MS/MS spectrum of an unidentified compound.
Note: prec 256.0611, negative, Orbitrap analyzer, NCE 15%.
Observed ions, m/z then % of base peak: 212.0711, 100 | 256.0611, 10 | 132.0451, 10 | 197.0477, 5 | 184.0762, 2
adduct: [M-H]-
formula: C14H11NO4
smiles: O=C(O)c1occc1CN1C(=O)Cc2ccccc21
